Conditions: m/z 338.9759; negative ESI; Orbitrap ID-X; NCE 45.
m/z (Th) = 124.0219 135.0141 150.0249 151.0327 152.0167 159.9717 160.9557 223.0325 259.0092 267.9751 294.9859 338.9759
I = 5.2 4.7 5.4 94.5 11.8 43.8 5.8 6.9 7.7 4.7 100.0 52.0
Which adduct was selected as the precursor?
[M-H]-
Computed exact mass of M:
339.9840
Top-ranked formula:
C14H10Cl2N2O2S
Major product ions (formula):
294.9859 C13H9Cl2N2S-; 259.0092 C13H8ClN2S-; 223.0325 C13H7N2S-
Lost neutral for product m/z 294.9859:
CO2
What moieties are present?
benzene ring; thiophene; pyrimidine; aryl chloride
Tentative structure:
Cc1sc2[nH]c(=O)n(-c3ccc(Cl)c(Cl)c3)c(=O)c2c1C
